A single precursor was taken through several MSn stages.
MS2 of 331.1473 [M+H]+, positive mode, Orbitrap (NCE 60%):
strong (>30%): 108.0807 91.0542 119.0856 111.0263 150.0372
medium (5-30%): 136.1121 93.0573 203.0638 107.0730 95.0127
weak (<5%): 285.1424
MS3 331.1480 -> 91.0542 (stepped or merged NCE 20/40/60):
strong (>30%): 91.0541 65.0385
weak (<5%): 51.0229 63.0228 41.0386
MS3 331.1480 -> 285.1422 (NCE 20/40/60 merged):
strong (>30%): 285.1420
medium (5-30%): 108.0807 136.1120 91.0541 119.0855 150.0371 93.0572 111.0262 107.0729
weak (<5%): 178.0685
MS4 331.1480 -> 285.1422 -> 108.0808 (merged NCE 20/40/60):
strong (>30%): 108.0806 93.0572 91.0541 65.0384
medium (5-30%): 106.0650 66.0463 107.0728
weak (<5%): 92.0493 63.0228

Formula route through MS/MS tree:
C18H23N2O2S+ -(C11H16N2O2S)-> C7H7+
C18H23N2O2S+ -(CH2O2)-> C17H21N2S+ -(C10H11NS)-> C7H10N+
{"formula": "C18H22N2O2S", "class": "Benzene and substituted derivatives / Aniline and substituted anilines", "smiles": "CCCC1CC(C)(c2csc(Nc3ccc(C)cc3)n2)OC1=O"}
